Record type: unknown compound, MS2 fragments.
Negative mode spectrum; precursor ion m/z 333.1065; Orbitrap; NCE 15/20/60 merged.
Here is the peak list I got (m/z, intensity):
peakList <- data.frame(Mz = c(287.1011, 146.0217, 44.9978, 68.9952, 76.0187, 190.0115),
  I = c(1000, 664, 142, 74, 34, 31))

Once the [M+HCOO]- adduct is accounted for, M = 333.1065 - 44.9982 = 288.1083 Da.
formula_candidates=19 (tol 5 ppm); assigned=C13H15F3N2O2; error=-0.9 ppm; rdbe=6
Annotated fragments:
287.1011 C13H14F3N2O2-, loss of formic acid from the adduct (CH2O2)
146.0217 C6H3F3N-, loss of C8H13NO4
76.0187 C5H2N-, loss of C9H14F3NO4
68.9952 CF3-, loss of C13H16N2O4
Candidate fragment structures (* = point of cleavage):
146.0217 *c1ccc(C(F)(F)F)nc1
76.0187 *c1ccc(*)nc1
68.9952 *C(F)(F)F
Final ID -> O=C(NCC1CCCOC1)c1ccc(C(F)(F)F)nc1 | C13H15F3N2O2
